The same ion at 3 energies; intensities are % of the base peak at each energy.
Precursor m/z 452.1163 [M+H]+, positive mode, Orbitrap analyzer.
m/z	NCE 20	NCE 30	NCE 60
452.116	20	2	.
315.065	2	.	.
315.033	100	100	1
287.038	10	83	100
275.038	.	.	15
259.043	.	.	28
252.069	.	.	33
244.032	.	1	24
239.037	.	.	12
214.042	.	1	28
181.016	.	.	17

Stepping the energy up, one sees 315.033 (C16H9ClFN2O2+) lose its lead to 287.038 (C15H9ClFN2O+).
1. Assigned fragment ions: 315.033 C16H9ClFN2O2+, 287.038 C15H9ClFN2O+, 275.038 C14H9ClFN2O+, 259.043 C14H9ClFN2+, 239.037 C14H8ClN2+, 181.016 C8H6ClN2O+
2. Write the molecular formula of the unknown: C24H19ClFN3O3
3. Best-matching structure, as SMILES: c1(-c2nc(=O)n(CC(=O)Nc3ccccc3OCC)c3ccc(Cl)cc23)ccccc1F
